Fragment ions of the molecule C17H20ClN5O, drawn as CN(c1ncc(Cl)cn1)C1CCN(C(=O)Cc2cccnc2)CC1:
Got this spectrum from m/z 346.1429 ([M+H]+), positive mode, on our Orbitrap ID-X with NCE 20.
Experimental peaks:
MZ: 346.1423; 227.1057; 203.1177; 120.0441; 84.0805
height: 999; 153; 304; 212; 200
